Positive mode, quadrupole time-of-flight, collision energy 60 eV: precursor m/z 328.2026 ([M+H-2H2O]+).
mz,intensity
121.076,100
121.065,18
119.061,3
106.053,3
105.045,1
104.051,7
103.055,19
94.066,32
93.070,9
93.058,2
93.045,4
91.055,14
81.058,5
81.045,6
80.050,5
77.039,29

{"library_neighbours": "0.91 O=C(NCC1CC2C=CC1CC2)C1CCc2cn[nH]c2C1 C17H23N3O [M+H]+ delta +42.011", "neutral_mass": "363.2158", "formula": "C19H29N3O4", "precursor_ion": "C19H26N3O2+", "fragments": "121.076 C7H9N2+; 121.065 C8H9O+; 94.066 C6H8N+; 91.055 C7H7+; 77.039 C6H5+", "smiles": "Cc1cn(C)c(CC(=O)N2CC(O)CC2C)c1C(=O)N1CC(O)CC1C"}
